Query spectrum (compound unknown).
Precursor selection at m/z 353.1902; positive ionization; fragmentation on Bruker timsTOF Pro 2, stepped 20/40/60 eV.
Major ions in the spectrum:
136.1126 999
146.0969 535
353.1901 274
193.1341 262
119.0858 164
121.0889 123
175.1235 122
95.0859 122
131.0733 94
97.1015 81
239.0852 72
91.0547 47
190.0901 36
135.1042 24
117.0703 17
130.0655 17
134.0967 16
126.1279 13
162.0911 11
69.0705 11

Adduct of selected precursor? [M+H]+. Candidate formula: C18H28N2O3S. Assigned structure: Cc1cc(C)c(NC(=O)CNS(=O)(=O)CC2CCCCC2)c(C)c1.
